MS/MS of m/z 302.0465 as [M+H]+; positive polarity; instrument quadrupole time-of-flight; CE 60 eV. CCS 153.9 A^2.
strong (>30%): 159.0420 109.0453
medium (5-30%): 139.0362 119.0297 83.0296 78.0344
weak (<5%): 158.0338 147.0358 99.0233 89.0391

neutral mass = 301.0384
fragments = 159.0420 C8H6F3+, 119.0297 C8H4F+, 109.0453 C7H6F+, 78.0344 C5H4N+
formula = C13H10F3NO2S
rdbe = 8
groups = benzene ring; pyridine; trifluoromethyl
smiles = O=S(=O)(Cc1ccccc1C(F)(F)F)c1ccccn1
